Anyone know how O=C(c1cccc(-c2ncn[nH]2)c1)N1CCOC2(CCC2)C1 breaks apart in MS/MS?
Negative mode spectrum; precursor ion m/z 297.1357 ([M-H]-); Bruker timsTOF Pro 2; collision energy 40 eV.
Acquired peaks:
- > 30 %: 143.049, 144.057, 186.067, 227.095, 269.106, 297.137
- 5–30 %: 157.065, 185.059, 188.047, 197.048, 199.063, 211.062, 212.048, 213.079, 241.073
- ≤ 5 %: 196.051
